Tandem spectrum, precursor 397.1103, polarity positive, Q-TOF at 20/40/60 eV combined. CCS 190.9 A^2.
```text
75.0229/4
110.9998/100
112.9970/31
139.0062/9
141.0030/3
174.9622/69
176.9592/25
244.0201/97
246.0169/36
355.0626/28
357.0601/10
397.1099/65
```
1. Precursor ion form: [M+H]+
2. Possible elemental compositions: C16H18F5N2O2P (+1.1 ppm), C17H21ClN4O3S (+1.9 ppm), C15H14F6N4O2 (+2.3 ppm), C12H26FO9PS (+2.8 ppm), C17H26ClFO3S2 (+8.7 ppm); 199 CHNOPSFCl formulas within 10 ppm
3. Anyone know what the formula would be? C17H21ClN4O3S
4. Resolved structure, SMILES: CC(C)n1nccc1NC(=O)C1CCCN1S(=O)(=O)c1ccc(Cl)cc1
